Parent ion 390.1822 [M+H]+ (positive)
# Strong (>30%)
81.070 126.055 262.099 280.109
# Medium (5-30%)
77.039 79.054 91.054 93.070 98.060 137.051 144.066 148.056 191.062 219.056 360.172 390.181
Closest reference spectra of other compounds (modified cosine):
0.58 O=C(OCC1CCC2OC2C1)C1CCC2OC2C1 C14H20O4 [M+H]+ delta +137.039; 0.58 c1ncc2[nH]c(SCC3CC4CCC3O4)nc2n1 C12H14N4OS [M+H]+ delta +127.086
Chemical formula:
C20H24FN3O4
Fragment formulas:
280.109 C13H15FN3O3+, 262.099 C13H13FN3O2+, 126.055 C6H8NO2+, 98.060 C5H8NO+, 93.070 C7H9+, 91.054 C7H7+, 81.070 C6H9+, 77.039 C6H5+
Anyone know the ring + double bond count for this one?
10
Substructure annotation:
amide, benzene ring, aryl fluoride
Structure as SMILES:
O=C(CCc1nc(-c2ccc(F)cc2)no1)N1CCOCCC12CCOCC2
Instrument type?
Bruker timsTOF Pro 2
Which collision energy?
20/40/60 eV combined
CCS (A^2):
191.6
